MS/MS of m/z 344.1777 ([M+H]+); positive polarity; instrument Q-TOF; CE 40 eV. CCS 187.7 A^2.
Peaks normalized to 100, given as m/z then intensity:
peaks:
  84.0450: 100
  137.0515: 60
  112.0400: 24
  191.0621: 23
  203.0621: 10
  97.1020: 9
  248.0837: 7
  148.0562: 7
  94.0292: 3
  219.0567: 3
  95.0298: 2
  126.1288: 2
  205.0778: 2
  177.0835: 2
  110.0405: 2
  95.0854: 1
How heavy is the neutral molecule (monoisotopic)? 343.1696. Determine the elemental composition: C19H22FN3O2. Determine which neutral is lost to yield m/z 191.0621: C9H15NO. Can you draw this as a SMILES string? O=C1CC(c2nc(-c3ccc(F)cc3)no2)CN1C1CCCCCC1.
